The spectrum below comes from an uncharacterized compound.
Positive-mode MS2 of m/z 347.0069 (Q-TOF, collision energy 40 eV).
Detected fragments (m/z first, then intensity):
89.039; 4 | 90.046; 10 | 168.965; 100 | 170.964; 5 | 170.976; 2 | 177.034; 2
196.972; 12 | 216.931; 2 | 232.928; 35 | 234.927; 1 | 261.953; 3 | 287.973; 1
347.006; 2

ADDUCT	[M+H]+
FORMULA	C12H15BrN2O3S
SMILES	CC(=O)NC1CN(S(=O)(=O)c2cccc(C)c2Br)C1
NAME	N-[1-(2-bromo-3-methylbenzenesulfonyl)azetidin-3-yl]acetamide
